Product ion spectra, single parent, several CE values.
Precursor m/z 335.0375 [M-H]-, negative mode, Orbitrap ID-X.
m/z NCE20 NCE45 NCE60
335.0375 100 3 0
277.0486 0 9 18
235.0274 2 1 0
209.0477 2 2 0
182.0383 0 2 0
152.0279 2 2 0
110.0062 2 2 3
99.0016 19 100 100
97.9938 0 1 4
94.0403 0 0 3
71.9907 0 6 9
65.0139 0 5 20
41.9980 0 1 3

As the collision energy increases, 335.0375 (C14H12ClN4O2S-) gives way to 99.0016 (C3H3N2S-) as the dominant ion.
What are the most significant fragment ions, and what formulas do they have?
99.0016 C3H3N2S-, 65.0139 C3HN2-
Deduce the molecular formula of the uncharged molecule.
C14H13ClN4O2S
Which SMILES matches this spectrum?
O=C(CN1CCN(c2cccc(Cl)c2)C1=O)Nc1nccs1
